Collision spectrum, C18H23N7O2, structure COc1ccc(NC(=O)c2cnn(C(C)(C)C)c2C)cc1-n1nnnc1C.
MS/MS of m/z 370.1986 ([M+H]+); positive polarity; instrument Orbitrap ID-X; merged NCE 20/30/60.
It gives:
Dominant [> 30 %] at m/z 109.0394.
Intermediate [5–30 %] at m/z 83.0602, 123.0676, 163.0738, 165.1023, 178.0976, 204.0769, 271.1192, 286.1304, 311.1746, 314.1365.
Minor [≤ 5 %] at m/z 108.0441, 147.0789, 176.0819, 268.1196, 370.1988.
